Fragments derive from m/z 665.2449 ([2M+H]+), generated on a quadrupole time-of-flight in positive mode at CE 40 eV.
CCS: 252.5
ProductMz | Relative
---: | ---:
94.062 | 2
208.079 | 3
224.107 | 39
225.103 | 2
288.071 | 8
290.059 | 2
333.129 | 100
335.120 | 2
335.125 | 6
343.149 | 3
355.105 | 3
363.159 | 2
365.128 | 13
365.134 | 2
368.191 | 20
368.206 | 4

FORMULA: C17H20N2O3S
FRAGMENTS: 288.071 C15H14NO3S+
SMILES: CCNS(=O)(=O)c1ccc(CC(=O)Nc2ccccc2C)cc1
